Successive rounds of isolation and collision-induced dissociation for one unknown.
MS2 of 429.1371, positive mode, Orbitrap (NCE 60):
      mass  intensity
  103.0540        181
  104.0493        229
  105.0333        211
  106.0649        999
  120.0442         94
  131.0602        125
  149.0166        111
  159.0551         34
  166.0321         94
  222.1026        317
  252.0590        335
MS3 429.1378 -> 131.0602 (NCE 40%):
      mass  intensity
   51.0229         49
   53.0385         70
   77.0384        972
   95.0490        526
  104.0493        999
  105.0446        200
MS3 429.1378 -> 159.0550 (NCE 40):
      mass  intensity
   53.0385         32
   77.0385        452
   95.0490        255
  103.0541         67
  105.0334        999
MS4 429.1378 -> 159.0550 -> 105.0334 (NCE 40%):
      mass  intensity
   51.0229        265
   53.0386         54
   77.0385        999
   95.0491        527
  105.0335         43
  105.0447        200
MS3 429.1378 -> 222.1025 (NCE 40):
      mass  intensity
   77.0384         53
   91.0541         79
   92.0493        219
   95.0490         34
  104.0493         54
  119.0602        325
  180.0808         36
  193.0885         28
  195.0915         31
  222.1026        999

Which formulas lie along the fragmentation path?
C24H21N4O2S+ -(C10H9NO2S)-> C14H12N3+
{"adduct": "[M+H]+", "formula": "C24H20N4O2S", "smiles": "CC(=O)Nc1ccc(C(=O)CSc2nnc(-c3ccccc3)n2-c2ccccc2)cc1"}
